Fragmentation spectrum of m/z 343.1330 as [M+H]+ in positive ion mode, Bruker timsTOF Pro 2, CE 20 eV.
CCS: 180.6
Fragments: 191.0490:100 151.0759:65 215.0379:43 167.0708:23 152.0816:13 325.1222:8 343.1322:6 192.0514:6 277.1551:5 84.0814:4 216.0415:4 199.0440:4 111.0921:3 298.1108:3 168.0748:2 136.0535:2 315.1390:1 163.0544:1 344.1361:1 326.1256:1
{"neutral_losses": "H2O (water) to 325.1222", "formula": "C15H22N2O5S", "groups": "lactam; methoxy; sulfonamide; benzene ring", "smiles": "COc1cc(C)c(S(=O)(=O)NC2CCCCNC2=O)cc1OC"}
